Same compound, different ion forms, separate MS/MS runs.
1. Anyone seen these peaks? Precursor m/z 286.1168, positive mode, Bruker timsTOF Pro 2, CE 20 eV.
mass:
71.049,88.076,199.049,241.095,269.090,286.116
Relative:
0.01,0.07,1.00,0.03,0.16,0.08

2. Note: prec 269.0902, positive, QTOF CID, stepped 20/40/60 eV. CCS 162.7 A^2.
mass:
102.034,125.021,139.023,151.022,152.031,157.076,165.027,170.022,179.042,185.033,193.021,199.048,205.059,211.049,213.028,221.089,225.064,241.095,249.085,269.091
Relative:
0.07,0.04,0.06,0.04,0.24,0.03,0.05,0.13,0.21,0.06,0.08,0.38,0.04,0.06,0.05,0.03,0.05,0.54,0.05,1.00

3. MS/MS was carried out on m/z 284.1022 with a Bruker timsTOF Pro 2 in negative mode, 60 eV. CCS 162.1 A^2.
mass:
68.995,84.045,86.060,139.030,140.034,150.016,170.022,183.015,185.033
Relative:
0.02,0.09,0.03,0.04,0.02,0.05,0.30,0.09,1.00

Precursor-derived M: 285.1095 from 286.1168 as [M+H]+; 285.1095 from 269.0902 as [M+H-NH3]+; 285.1095 from 284.1022 as [M-H]-.
Neutral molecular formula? C13H14F3N3O. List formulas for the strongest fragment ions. from the [M-H]- precursor, 185.033 C8H4F3N2-; 170.022 C8H3F3N-; 150.016 C8H2F2N-; 84.045 C4H6NO-. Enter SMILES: CC(C)(CNc1ccc(C#N)c(C(F)(F)F)c1)C(N)=O.
